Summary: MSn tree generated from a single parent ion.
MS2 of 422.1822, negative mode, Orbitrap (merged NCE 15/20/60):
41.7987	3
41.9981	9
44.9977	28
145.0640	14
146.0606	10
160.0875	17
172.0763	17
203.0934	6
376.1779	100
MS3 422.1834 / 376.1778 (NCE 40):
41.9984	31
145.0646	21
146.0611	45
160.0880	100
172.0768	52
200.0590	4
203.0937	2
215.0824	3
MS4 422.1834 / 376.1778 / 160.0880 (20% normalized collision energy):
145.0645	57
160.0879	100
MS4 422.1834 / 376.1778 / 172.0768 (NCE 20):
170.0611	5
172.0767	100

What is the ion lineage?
C22H24N5O4-, minus CH2O2 gives C21H22N5O2-, minus C12H12N2O2 gives C9H10N3-
C22H24N5O4-, minus CH2O2 gives C21H22N5O2-, minus C10H12N4O gives C11H10NO-
{"adduct": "[M+HCOO]-", "formula": "C21H23N5O2", "smiles": "Cc1nc2c(cc1C(=O)NC(C)c1ccc3c(c1)CCC(=O)N3)c(C)nn2C"}
